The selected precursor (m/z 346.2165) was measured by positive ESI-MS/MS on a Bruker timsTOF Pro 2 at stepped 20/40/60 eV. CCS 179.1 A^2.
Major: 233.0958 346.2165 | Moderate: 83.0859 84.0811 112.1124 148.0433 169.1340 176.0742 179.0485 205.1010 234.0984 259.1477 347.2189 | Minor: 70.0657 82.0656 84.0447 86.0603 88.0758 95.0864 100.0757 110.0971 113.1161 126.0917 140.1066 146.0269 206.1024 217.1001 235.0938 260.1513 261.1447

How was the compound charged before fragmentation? [M+H]+. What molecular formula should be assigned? C16H31N3O3S. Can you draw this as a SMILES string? CC1(C)CCCN(S(=O)(=O)N2CCC(N3CCOCC3)CC2)C1.
